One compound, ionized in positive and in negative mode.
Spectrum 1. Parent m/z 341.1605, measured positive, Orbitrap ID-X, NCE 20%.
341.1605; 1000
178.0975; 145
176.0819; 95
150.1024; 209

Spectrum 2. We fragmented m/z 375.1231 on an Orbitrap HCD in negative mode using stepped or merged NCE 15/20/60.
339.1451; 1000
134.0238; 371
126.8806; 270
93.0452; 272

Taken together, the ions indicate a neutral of 340.1532 from 341.1605 as [M+H]+; 340.1537 from 375.1231 as [M+Cl]-.
formula	C18H20N4O3
fragments	from the [M+H]+ precursor, 178.0975 C9H12N3O+, 176.0819 C9H10N3O+, 150.1024 C8H12N3+
smiles	CCOc1ccc(NC(=O)N2CCN(c3cccnc3)C(=O)C2)cc1
